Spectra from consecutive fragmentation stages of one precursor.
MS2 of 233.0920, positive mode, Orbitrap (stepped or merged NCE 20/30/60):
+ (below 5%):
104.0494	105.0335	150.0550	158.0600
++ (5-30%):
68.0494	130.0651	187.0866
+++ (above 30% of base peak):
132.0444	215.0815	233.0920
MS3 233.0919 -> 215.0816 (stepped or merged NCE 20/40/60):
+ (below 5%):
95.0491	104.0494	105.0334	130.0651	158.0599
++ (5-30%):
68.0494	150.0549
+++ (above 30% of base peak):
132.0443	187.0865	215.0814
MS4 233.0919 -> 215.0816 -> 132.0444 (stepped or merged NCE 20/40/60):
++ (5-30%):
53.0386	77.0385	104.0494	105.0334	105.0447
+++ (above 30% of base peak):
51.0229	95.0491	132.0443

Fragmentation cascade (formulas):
C12H13N2O3+ -(H2O)-> C12H11N2O2+
Question: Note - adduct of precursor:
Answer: [M+H]+
Question: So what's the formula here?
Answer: C12H12N2O3
Question: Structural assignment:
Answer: Cn1c(CCC(=O)O)nc2ccccc2c1=O
